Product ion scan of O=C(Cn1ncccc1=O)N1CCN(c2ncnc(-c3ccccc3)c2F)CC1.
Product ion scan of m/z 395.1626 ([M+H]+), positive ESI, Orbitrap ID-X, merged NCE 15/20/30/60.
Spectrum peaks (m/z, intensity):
395.1625/1.00 [C20H20FN6O2+] 259.1354/0.52 [C14H16FN4+] 216.0932/0.21 [C12H11FN3+] 137.0344/0.39 [C6H5N2O2+] 127.0499/0.08 123.0550/0.03 [C6H7N2O+] 109.0394/0.79 [C5H5N2O+] 97.0394/0.28 [C4H5N2O+] 81.0445/0.07 [C4H5N2+]
